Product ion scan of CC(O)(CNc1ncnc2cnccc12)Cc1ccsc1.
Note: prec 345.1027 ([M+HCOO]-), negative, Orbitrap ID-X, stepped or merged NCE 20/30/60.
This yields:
132.0560:17 [C7H6N3-] | 143.0357:2 [C7H3N4-] | 145.0511:9 [C7H5N4-] | 148.0510:3 | 158.0590:2 | 159.0667:29 [C8H7N4-] | 179.0120:3 | 193.0277:6 | 201.0773:43 [C10H9N4O-] | 261.0538:11 | 299.0962:100 [C15H15N4OS-]
